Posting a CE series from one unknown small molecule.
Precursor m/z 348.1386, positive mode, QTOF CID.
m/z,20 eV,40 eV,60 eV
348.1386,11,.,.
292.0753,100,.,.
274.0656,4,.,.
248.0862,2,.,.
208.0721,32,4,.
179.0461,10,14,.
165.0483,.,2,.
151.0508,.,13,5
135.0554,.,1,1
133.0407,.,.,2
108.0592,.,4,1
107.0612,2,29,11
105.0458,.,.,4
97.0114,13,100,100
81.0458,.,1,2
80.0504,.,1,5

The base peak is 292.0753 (C13H14N3O3S+) when the collision energy is low and 97.0114 (C5H5S+) when it is high.
Q: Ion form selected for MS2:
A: [M+H]+
Q: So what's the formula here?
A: C17H21N3O3S
Q: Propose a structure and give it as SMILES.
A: CC(C)(C)n1cc(C2C(C(=O)O)CC(=O)N2Cc2ccsc2)cn1
